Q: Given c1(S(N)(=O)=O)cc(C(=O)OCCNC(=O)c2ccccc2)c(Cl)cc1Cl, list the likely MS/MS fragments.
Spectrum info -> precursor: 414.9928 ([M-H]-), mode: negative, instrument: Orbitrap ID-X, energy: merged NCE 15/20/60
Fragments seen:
+++ (>30%)	187.9561, 223.9327, 267.9222
++ (5-30%)	77.9646
+ (<5%)	414.9902
